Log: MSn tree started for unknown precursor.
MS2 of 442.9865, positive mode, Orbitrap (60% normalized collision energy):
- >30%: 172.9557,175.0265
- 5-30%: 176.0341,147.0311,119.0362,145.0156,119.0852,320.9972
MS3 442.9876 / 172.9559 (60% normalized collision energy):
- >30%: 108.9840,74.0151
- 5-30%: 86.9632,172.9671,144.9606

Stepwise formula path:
C17H13Cl2N2O6S+, minus C10H10N2O5S gives C7H3Cl2O+
Anyone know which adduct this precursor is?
[M+H]+
Deduce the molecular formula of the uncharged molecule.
C17H12Cl2N2O6S
Exam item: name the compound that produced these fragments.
Lirimilast
Proposed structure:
CS(=O)(=O)Oc1ccc2c(NC(N)=O)c(C(=O)c3ccc(Cl)cc3Cl)oc2c1
